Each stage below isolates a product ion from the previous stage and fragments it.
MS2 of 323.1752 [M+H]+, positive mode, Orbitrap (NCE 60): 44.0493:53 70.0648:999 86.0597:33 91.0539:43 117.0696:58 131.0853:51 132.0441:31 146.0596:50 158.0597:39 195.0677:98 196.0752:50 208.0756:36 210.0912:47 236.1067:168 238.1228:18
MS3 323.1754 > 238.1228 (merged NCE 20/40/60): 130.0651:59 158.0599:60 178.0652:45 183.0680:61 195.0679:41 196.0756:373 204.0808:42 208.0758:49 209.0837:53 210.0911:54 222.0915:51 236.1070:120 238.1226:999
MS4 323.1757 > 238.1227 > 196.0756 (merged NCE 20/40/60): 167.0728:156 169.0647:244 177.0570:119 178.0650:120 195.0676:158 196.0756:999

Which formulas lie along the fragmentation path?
C20H23N2O2+ -(C4H7NO)-> C16H16NO+ -(C3H6)-> C13H10NO+
Identify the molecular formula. C20H22N2O2. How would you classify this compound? Alkaloids and derivatives / Gelsemium alkaloids. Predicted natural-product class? Alkaloids > Tryptophan alkaloids > Corynanthe type. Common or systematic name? Gelsemine. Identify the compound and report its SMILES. C=CC12CN(C)C3C4COC(CC41)C1(C(=O)Nc4ccccc41)C32.
